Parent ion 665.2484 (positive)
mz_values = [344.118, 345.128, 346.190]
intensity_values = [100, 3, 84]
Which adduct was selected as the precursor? [2M+Na]+. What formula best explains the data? C16H17F2N3O2. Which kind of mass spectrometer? Bruker timsTOF Pro 2. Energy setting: 20 eV. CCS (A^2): 257.4.
